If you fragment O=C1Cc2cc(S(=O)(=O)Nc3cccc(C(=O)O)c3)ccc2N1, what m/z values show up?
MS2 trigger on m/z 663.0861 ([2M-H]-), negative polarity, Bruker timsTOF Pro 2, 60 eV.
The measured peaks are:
195.003 5
223.088 10
331.039 100
